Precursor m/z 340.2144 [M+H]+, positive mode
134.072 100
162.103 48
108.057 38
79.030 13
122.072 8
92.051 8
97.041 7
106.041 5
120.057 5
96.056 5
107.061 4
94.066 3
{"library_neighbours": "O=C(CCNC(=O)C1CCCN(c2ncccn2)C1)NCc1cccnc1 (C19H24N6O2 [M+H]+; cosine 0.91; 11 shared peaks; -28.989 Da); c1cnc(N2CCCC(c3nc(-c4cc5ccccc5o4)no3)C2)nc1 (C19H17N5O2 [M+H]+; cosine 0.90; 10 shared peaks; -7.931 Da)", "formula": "C19H25N5O", "fragments": "162.103 C9H12N3+; 134.072 C7H8N3+; 108.057 C5H6N3+", "smiles": "CC(C)N(Cc1cccnc1)C(=O)C1CCCN(c2ncccn2)C1", "instrument": "Bruker timsTOF Pro 2", "collision_energy": "60 eV", "ccs": "178.6"}
